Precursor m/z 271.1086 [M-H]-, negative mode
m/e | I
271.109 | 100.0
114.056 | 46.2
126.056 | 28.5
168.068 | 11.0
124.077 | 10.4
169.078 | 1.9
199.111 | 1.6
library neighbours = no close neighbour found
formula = C15H16N2O3
precursor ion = C15H15N2O3-
fragments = 126.056 C6H8NO2-; 114.056 C5H8NO2-
smiles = o1nc(-c2ccccc2)cc1CN1CCC(C(=O)O)C1
name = 1-[(3-phenyl-1,2-oxazol-5-yl)methyl]pyrrolidine-3-carboxylic acid
instrument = Bruker timsTOF Pro 2
collision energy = stepped 20/40/60 eV
ccs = 168.2
